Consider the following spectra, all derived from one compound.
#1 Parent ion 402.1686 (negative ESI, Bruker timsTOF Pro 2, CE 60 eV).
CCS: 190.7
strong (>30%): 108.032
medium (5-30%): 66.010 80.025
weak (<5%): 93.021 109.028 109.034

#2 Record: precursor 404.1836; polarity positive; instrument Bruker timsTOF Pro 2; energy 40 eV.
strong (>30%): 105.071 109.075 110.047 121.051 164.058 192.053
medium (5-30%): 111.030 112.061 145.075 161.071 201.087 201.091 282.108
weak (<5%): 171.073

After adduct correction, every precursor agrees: 403.1759 from 402.1686 as [M-H]-, 403.1763 from 404.1836 as [M+H]+.
Write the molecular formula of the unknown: C21H21N7O2. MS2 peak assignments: from the [M+H]+ precursor, 282.108 C13H12N7O+, 145.075 C9H9N2+, 110.047 C3H4N5+, 109.075 C6H9N2+, 105.071 C8H9+. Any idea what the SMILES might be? CC(Nc1ccc(NC(=O)CCc2nc(-c3nnc[nH]3)no2)cc1)c1ccccc1. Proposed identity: N-{4-[(1-phenylethyl)amino]phenyl}-3-[3-(4H-1,2,4-triazol-3-yl)-1,2,4-oxadiazol-5-yl]propanamide.
